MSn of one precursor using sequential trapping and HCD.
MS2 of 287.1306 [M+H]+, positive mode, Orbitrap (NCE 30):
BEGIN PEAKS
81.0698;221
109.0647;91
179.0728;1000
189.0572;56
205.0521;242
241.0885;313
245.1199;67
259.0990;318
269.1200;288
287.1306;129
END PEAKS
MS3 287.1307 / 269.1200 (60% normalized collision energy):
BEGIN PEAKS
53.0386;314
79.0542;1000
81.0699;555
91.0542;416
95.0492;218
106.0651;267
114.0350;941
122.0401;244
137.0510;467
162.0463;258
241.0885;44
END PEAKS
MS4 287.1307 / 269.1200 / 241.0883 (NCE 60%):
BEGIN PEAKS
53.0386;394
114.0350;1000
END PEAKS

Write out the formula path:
C15H16FN4O+, minus H2O gives C15H14FN4+, minus C2H4 gives C13H10FN4+
1. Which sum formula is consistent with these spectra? C15H15FN4O
2. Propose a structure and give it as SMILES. c1cc(NC(=O)C2CC23CCC3)nn1-c1ncccc1F
